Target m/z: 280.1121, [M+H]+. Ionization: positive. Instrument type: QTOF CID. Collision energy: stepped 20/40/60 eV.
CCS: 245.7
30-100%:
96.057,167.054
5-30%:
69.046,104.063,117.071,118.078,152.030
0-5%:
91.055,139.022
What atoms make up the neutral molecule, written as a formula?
C13H17N3O2S
Annotation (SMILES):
CC(C)c1ccc(S(=O)(=O)Cc2cnn(C)n2)cc1
Assigned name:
2-methyl-4-{[4-(propan-2-yl)benzenesulfonyl]methyl}-2H-1,2,3-triazole
